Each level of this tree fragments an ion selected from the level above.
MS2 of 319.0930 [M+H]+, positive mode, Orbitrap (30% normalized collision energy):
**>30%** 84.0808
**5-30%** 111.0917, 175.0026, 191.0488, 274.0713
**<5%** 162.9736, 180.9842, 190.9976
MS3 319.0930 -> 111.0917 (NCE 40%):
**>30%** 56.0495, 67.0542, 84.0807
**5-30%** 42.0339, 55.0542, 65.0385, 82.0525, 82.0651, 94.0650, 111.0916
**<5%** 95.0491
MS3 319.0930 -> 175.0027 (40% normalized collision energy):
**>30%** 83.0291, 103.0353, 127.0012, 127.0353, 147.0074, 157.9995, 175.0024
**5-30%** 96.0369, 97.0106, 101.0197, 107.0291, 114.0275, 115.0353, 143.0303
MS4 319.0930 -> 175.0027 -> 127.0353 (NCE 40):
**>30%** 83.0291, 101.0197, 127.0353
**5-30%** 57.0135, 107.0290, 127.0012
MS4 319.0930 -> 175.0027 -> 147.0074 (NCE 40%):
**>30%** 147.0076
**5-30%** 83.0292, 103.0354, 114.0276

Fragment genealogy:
C13H17F2N2O3S+ -(C7H6F2O3S)-> C6H11N2+
C13H17F2N2O3S+ -(C6H12N2O2)-> C7H5F2OS+ -(OS)-> C7H5F2+
C13H17F2N2O3S+ -(C6H12N2O2)-> C7H5F2OS+ -(CO)-> C6H5F2S+
{"formula": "C13H16F2N2O3S", "smiles": "C1CCCC(NS(=O)(=O)c2cc(F)c(C)cc2F)C(=O)N1"}
